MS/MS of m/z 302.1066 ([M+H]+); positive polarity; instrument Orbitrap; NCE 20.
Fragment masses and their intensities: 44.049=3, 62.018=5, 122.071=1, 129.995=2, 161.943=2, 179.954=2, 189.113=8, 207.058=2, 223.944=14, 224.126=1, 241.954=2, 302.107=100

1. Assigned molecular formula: C14H15N5OS
2. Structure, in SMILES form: O=C(c1cscn1)N1CC2CN(c3cnccn3)CC2C1
